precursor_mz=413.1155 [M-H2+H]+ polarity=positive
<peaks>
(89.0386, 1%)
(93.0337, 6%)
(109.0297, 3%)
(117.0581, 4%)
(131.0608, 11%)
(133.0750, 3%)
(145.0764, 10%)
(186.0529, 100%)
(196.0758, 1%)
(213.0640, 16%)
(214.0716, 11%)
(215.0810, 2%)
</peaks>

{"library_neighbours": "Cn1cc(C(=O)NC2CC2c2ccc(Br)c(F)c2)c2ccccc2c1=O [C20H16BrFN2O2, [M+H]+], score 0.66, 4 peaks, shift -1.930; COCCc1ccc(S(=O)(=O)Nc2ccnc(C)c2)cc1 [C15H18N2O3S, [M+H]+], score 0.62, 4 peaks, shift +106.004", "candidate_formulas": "C19H21F3N2O3S (+3.3 ppm), C17H18N8O3S (+3.9 ppm), C17H21F2N4O4P (-7.2 ppm), C19H16F6N4 (-9.8 ppm); 220 CHNOPSFCl formulas within 10 ppm", "formula": "C19H21F3N2O3S", "smiles": "CC(C)Oc1ccc(S(=O)(=O)Nc2cccc3c2CN(CC(F)(F)F)C3)cc1", "name": "4-(propan-2-yloxy)-N-[2-(2,2,2-trifluoroethyl)-2,3-dihydro-1H-isoindol-4-yl]benzene-1-sulfonamide", "instrument": "Bruker timsTOF Pro 2", "collision_energy": "60 eV", "ccs": "197.9"}
